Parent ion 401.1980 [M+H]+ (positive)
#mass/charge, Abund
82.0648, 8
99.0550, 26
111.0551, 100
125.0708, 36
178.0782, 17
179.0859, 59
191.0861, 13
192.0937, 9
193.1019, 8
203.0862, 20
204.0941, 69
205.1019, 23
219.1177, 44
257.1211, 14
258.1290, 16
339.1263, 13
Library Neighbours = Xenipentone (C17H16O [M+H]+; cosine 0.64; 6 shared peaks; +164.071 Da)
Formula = C24H24N4O2
Groups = alcohol; nitrile; benzene ring; pyrazole
Smiles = Cc1[nH]nc2c1C(c1cc(CO)cc(-c3ccccc3)c1)(C(C)C)C(C#N)=C(N)O2
Name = SHIN1
Instrument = Orbitrap ID-X
Collision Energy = 60% (normalized)
